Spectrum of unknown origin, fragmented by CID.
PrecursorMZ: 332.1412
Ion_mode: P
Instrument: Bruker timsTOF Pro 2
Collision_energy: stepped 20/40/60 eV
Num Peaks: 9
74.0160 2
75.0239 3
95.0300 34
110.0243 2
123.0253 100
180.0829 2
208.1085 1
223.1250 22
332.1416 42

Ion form [M+H]+; neutral M computed as 332.1412 - 1.0073 = 331.1339.
Searched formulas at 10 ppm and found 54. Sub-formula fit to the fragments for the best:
C10H18FN9OS +0.1 ppm, 100%
C14H19F2N3O4 -1.3 ppm, 100%
C17H18FN3O3 +2.1 ppm, 100%
C10H15F2N9O2 +6.8 ppm, 100%
Coverage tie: C17H18FN3O3 and C14H19F2N3O4. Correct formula C17H18FN3O3, mass error +2.1 ppm, RDBE 10.
The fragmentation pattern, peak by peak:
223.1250 C12H16FN2O+, loss of C5H3NO2
123.0253 C7H4FO+, loss of C10H15N3O2
95.0300 C6H4F+, loss of C11H15N3O3
Q: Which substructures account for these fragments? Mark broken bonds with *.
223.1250 *N1CCCN(C(=O)c2ccc(F)cc2)CC1
123.0253 *C(=O)c1ccc(F)cc1
95.0300 *c1ccc(F)cc1
Which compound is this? 1-[4-(4-fluorobenzoyl)-1,4-diazepan-1-yl]-2-(1,2-oxazol-3-yl)ethan-1-one, C17H18FN3O3, SMILES O=C(Cc1ccon1)N1CCCN(C(=O)c2ccc(F)cc2)CC1.
